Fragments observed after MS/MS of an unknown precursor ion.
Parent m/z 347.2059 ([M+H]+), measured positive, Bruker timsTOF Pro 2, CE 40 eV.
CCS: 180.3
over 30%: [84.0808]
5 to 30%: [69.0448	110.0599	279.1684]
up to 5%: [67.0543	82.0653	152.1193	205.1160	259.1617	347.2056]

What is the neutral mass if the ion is [M+H]+? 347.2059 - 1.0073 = 346.1986 Da.
30 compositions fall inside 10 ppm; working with C16H25F3N4O (+1.7 ppm; RDBE 5).
Annotated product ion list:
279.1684 C13H22F3N2O+, loss of C3H4N2
110.0599 C6H8NO+, loss of C10H18F3N3
84.0808 C5H10N+, loss of C11H16F3N3O; tetrahydropyridinium (piperidine type)
82.0653 C5H8N+, loss of C11H18F3N3O
69.0448 C3H5N2+, loss of C13H21F3N2O
Proposed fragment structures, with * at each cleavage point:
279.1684 *C1CCN(C(=O)NC(CC(C)(C)C)C(F)(F)F)CC1
110.0599 *C(=O)N1CCC(*)CC1
84.0808 *C1CCN(*)CC1
82.0653 *C1CCN(*)CC1
Answer: C16H25F3N4O, CC(C)(C)CC(NC(=O)N1CCC(n2ccnc2)CC1)C(F)(F)F
